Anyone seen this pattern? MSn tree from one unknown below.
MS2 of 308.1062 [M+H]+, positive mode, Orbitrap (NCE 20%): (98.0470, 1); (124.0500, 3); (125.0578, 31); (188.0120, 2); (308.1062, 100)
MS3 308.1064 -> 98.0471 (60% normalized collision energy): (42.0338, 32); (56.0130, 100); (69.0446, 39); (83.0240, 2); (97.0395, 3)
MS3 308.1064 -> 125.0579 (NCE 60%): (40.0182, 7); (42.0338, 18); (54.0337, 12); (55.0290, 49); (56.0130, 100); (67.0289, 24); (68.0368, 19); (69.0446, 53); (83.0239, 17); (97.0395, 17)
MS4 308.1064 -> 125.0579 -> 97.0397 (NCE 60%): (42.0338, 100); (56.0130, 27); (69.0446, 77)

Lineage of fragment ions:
C14H18N3O3S+ -(C9H11O2S)-> C5H7N3O+ -(CH2N)-> C4H5N2O+
Formula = C14H17N3O3S
Smiles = COc1ncc(NS(=O)(=O)c2c(C)cc(C)cc2C)cn1
